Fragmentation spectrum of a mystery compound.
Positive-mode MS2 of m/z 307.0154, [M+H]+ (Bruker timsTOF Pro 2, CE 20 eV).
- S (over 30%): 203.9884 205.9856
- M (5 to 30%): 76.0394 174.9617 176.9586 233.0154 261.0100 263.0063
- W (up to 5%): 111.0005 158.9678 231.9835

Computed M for [M+H]+: 307.0154 - 1.0073 = 306.0081
Of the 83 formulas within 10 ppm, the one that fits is C10H11ClN2O5S (+1.3 ppm, RDBE 6).
Candidate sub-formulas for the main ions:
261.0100 C9H10ClN2O3S+, loss of formic acid (or H2O + CO) (CH2O2)
233.0154 C8H10ClN2O2S+, loss of C2H2O3
203.9884 C7H7ClNO2S+, loss of C3H5NO3
174.9617 C6H4ClO2S+, loss of C4H8N2O3
76.0394 C2H6NO2+, loss of C8H6ClNO3S
Assign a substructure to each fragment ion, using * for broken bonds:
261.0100 *CNC(=O)CNS(=O)(=O)c1ccccc1Cl
203.9884 *CNS(=O)(=O)c1ccccc1Cl
174.9617 *S(=O)(=O)c1ccccc1Cl
76.0394 *NCC(=O)O
On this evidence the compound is 2-[2-(2-chlorobenzenesulfonamido)acetamido]acetic acid (C10H11ClN2O5S), SMILES O=C(O)CNC(=O)CNS(=O)(=O)c1ccccc1Cl.
